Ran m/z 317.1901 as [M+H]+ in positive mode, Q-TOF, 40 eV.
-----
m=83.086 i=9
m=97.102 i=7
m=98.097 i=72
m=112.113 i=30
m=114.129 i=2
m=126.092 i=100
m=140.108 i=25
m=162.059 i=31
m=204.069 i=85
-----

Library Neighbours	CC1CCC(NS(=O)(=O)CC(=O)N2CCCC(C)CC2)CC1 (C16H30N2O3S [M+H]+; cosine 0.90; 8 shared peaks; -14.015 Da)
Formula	C15H28N2O3S
Fragments	204.069 C8H14NO3S+, 162.059 C6H12NO2S+, 140.108 C8H14NO+, 126.092 C7H12NO+, 112.113 C7H14N+, 98.097 C6H12N+, 97.102 C7H13+, 83.086 C6H11+
Rdbe	3
Smiles	CC1CCC(NS(=O)(=O)CC(=O)N2CCCCCC2)CC1
